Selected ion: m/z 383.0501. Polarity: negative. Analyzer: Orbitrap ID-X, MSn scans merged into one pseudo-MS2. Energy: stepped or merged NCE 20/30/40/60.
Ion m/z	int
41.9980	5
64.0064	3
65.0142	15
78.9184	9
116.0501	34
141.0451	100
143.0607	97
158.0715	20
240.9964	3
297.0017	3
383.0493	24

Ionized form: [M-H]-
Elemental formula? C18H17BrN4O
Best-matching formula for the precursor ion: C18H16BrN4O-
Peaks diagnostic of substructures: 78.9184 = bromide; 41.9980 = cyanate
Deduced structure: CC(Nc1ccc(Br)cc1)C(=O)NN=Cc1c[nH]c2ccccc12
